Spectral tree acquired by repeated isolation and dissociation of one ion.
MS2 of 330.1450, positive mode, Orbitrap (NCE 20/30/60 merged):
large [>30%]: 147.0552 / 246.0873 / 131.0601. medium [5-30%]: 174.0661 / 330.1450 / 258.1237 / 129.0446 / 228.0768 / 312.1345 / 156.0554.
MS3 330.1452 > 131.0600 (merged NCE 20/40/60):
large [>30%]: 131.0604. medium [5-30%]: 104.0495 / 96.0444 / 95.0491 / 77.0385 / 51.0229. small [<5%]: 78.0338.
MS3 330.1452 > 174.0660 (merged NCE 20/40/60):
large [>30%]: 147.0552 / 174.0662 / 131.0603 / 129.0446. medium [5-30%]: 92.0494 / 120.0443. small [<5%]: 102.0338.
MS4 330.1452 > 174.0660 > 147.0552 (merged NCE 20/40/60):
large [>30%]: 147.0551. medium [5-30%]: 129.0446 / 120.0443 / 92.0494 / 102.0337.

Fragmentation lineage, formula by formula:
C17H20N3O4+ -(C9H13NO4)-> C8H7N2+
C17H20N3O4+ -(C8H12O3)-> C9H8N3O+ -(CHN)-> C8H7N2O+
adduct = [M+H]+
formula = C17H19N3O4
smiles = O=C(O)CCN(C(=O)c1nccc2cccnc12)C1CCOCC1
